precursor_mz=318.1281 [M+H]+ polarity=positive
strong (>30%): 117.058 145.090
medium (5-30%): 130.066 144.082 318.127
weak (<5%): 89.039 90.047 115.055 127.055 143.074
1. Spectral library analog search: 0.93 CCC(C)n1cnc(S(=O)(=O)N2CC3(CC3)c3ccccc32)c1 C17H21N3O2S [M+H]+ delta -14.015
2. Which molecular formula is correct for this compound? C16H19N3O2S
3. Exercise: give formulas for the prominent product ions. 145.090 C10H11N+, 144.082 C10H10N+, 130.066 C9H8N+, 117.058 C8H7N+, 90.047 C7H6+
4. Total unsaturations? 9
5. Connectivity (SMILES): CC(C)c1nc(S(=O)(=O)N2CC3(CC3)c3ccccc32)c[nH]1
6. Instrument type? Bruker timsTOF Pro 2
7. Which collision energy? 20/40/60 eV combined
8. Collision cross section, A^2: 169.7
